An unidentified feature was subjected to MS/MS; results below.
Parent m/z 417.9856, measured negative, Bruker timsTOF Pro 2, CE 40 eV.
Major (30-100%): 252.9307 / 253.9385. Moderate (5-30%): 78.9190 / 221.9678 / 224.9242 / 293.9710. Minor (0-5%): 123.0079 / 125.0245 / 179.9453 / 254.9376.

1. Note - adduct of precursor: [M-H]-
2. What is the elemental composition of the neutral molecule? C17H14BrN3O3S
3. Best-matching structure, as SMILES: C=CCn1c(SCc2cc(=O)c(O)co2)nnc1-c1ccc(Br)cc1
